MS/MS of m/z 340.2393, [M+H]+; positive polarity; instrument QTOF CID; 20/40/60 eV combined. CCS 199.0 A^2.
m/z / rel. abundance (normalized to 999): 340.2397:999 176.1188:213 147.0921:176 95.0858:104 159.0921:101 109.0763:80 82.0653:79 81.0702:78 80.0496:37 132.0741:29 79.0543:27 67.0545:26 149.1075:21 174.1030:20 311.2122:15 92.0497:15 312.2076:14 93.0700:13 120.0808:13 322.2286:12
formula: C21H29N3O
smiles: C1Cc2nc(C3CC3)ncc2CN1C(=O)C1CCC(C2CCC2)CC1
